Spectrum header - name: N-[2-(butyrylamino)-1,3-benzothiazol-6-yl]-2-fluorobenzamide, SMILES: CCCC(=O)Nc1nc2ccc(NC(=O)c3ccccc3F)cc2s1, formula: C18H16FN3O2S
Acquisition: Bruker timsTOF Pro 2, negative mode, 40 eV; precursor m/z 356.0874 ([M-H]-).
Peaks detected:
TALL (>30%):
286.047 [C14H9FN3OS-]	259.035
MEDIUM (5-30%):
266.039 [C14H8N3OS-]	239.028	233.061	212.017	190.008 [C8H4N3OS-]	164.005
SHORT (<5%):
253.066	226.054	225.024	206.048	163.020
Collision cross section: 191.0
